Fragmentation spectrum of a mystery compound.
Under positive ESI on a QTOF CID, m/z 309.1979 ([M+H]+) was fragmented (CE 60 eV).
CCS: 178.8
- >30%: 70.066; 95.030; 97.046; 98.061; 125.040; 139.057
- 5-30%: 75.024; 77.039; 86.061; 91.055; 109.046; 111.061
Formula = C17H25FN2O2
Smiles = CC(C)(C)C(COc1ccccc1F)NC(=O)C1CCNC1
